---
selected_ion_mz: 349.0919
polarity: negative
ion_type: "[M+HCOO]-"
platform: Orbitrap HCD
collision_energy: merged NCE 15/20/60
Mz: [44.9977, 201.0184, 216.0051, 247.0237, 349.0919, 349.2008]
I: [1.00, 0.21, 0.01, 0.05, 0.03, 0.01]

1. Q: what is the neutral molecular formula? C16H16O6
2. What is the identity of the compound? Oxypeucedanin
3. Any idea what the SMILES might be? O(CC(O)C(C)(C)O)c1c2ccoc2cc2oc(=O)ccc12
4. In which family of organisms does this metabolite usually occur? Apiaceae
